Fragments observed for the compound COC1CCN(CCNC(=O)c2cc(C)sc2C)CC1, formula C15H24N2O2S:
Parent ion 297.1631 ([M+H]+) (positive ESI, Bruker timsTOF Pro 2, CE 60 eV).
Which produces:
STRONG: 111.027, 139.022 | MEDIUM: 67.055, 77.039, 78.046, 141.019, 182.064 | WEAK: 70.995
Collision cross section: 172.8
